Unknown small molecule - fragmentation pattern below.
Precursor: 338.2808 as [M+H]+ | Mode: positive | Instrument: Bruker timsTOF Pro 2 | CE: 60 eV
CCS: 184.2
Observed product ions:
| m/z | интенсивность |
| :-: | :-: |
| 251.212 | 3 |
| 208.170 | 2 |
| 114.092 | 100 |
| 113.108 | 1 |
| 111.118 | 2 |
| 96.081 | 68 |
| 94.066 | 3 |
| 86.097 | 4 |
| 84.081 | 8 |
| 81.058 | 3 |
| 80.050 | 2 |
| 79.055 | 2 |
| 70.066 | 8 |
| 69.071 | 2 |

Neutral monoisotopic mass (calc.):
337.2729
Elemental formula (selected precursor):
C19H36N3O2+
Fragment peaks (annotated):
251.212 C15H27N2O+; 114.092 C6H12NO+; 96.081 C6H10N+; 86.097 C5H12N+; 84.081 C5H10N+; 70.066 C4H8N+
Any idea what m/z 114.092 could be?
C6H12NO+
Neutral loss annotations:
C4H9NO (morpholine) to 251.212
Is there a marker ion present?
70.066 = pyrrolinium (proline/pyrrolidine immonium)
Composition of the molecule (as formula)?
C19H35N3O2
Count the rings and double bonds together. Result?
4
Q: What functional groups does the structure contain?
amide; tertiary amine; morpholine; pyrrolidine
Suggested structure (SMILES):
CC(CC1CCCC1)C(=O)NC1CCN(CCN2CCOCC2)C1
